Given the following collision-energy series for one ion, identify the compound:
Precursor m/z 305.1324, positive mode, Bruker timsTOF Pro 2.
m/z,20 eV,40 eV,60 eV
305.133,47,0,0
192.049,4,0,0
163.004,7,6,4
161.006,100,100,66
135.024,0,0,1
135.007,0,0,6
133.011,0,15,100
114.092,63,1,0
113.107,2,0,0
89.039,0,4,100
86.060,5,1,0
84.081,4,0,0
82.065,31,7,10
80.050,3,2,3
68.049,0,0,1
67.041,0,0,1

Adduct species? [M+H]+. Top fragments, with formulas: 161.006 C9H5OS+, 133.011 C8H5S+, 114.092 C6H12NO+, 82.065 C5H8N+. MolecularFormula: C16H20N2O2S. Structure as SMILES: N1(OC)CCC(N(C)C(=O)c2csc3ccccc23)CC1. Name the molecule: N-(1-methoxypiperidin-4-yl)-N-methyl-1-benzothiophene-3-carboxamide.
